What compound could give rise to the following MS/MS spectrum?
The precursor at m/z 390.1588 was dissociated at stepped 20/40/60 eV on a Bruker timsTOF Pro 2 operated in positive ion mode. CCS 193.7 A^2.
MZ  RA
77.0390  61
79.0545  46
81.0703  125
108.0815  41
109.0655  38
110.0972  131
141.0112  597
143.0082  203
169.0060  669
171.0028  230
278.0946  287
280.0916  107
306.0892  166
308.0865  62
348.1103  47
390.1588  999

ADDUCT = [M+H]+
FORMULA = C20H24ClN3O3
SMILES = CC(C)c1noc(C23CCCC2CN(Cc2ccc(C(=O)O)c(Cl)c2)C3)n1
